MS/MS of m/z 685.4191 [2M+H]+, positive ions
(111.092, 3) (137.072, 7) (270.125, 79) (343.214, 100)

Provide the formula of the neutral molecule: C19H26N4O2. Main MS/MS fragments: 343.214 C19H27N4O2+; 270.125 C15H16N3O2+; 137.072 C7H9N2O+. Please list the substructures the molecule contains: amide, benzene ring, pyrazole. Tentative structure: N(C)(C(=O)c1cc(NC(=O)c2c(C)nn(C)c2C)ccc1C)C(C)C. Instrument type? Bruker timsTOF Pro 2. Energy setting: 20/40/60 eV combined. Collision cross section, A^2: 253.2.
